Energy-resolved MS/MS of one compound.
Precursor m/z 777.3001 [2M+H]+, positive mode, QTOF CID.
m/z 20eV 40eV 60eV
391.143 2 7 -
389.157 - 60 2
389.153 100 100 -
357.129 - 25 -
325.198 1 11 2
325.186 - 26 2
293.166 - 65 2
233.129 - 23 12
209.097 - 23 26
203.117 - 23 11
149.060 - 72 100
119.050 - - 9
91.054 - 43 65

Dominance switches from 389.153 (C20H25N2O4S+) to 149.060 (C9H9O2+) across the collision energy range.
Base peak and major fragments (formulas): 389.153 C20H25N2O4S+, 233.129 C13H17N2O2+, 203.117 C12H15N2O+, 149.060 C9H9O2+, 91.054 C7H7+
Composition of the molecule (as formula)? C20H24N2O4S
Candidate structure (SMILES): COCc1cccc(C(=O)N2CCN(S(=O)(=O)Cc3ccccc3)CC2)c1
Name: 1-[3-(methoxymethyl)benzoyl]-4-phenylmethanesulfonylpiperazine
